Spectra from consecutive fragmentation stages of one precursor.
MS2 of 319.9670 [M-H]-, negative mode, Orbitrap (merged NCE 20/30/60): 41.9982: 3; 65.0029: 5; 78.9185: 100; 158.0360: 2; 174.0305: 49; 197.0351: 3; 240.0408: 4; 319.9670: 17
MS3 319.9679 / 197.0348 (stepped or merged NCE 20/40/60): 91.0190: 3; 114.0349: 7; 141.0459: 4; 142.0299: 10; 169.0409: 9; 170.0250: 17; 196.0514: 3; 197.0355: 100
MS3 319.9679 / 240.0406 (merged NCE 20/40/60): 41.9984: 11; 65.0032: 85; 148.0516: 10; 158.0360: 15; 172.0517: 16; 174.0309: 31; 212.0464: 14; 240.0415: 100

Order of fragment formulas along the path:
C12H7BrN3O3-, minus BrH gives C12H6N3O3-
FORMULA	C12H8BrN3O3
SMILES	O=C(Nc1ccc2[nH]c(=O)[nH]c2c1)c1ccc(Br)o1
NAME	5-bromo-N-(2-oxo-1,3-dihydrobenzimidazol-5-yl)furan-2-carboxamide
